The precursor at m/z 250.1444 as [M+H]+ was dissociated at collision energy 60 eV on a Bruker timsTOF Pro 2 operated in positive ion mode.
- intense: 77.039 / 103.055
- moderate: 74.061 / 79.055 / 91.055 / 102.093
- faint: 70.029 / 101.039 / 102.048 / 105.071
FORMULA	C14H19NO3
SMILES	O=C(C(O)Cc1ccccc1)N1CCCOCC1
